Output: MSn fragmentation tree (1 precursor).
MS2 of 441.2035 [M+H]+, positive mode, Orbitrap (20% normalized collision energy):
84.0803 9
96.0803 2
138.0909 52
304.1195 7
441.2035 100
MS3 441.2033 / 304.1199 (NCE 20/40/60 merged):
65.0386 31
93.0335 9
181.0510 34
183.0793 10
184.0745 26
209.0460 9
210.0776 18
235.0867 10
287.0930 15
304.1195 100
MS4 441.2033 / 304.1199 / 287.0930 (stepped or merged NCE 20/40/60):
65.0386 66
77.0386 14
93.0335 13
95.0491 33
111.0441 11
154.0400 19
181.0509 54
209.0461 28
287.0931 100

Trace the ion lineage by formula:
C25H25N6O2+, minus C8H11NO gives C17H14N5O+, minus H3N gives C17H11N4O+
FORMULA	C25H24N6O2
NAME	Ibrutinib
SMILES	c1cc(-c2nn(C3CCCN(C(=O)C=C)C3)c3ncnc(N)c23)ccc1Oc1ccccc1
